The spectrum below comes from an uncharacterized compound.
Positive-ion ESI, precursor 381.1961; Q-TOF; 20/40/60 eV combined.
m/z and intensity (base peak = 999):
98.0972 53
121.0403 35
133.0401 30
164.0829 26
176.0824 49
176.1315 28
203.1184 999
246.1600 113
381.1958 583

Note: [M+H]+ assumed; M = 381.1961 - 1.0073 = 380.1888 Da.
Q: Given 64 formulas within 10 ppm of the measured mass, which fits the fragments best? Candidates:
C18H26ClFN6 -0.9 ppm, 100%
C16H22F2N8O +0.9 ppm, 100%
C18H28N4O3S +1.6 ppm, 100%
C23H25FN2O2 -3.1 ppm, 100%
C16H25FN8S -4.9 ppm, 100%
In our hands C18H28N4O3S and C18H26ClFN6 covered the product ions equally; we went with C18H28N4O3S (+1.6 ppm, RDBE 7).
Breaking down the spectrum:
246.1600 C14H20N3O+, loss of C4H9NO2S
203.1184 C12H15N2O+, loss of C6H14N2O2S
176.0824 C9H10N3O+, loss of C9H19NO2S
121.0403 C6H5N2O+, loss of C12H24N2O2S
98.0972 C6H12N+, loss of C12H17N3O3S
Cleaved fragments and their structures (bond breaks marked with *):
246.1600 *CCNC(=O)c1ccc(N2CCCCCC2)nc1
203.1184 *C(=O)c1ccc(N2CCCCCC2)nc1
121.0403 *NC(=O)c1ccc(*)nc1
98.0972 *N1CCCCCC1
Annotation: O=C(NCCN1CCS(=O)(=O)CC1)c1ccc(N2CCCCCC2)nc1, C18H28N4O3S
